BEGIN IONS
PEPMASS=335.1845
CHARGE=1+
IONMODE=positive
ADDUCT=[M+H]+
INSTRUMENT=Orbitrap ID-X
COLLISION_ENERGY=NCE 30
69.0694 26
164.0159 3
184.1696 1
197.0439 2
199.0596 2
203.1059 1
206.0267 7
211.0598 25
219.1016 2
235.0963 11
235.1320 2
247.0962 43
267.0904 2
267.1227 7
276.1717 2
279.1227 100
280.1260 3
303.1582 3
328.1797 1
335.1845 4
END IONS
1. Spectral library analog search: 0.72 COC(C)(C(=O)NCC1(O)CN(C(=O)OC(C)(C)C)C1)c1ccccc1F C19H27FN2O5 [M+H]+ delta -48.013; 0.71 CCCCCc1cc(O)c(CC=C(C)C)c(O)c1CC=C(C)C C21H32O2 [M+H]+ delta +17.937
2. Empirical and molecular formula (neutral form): C19H26O5
3. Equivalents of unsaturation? 7
4. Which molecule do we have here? methyl 10-methoxy-2,2,8,8-tetramethyl-3,4,7,8-tetrahydro-2H,6H-pyrano[3,2-g]chromene-5-carboxylate
5. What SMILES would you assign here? COC(=O)c1c2c(c(OC)c3c1CCC(C)(C)O3)OC(C)(C)CC2
